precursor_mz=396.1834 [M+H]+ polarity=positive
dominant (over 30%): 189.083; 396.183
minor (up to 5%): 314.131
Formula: C21H22FN5O2. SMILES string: Cn1ccnc1C(NC(=O)c1cc(N2CCOCC2)ccn1)c1ccccc1F. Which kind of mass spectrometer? Bruker timsTOF Pro 2. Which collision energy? 20 eV. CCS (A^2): 199.8.
